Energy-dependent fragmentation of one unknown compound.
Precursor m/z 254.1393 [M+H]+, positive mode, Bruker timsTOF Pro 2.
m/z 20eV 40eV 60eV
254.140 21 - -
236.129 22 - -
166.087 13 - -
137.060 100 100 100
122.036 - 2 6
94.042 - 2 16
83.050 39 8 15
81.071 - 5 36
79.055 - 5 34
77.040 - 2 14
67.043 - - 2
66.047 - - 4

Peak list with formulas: 236.129 C13H18NO3+, 166.087 C9H12NO2+, 137.060 C8H9O2+, 94.042 C6H6O+, 83.050 C5H7O+, 81.071 C6H9+, 79.055 C6H7+, 77.040 C6H5+
What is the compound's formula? C13H19NO4
Structure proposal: CCc1oc(C(=O)NCC2(O)CCOC2)cc1C
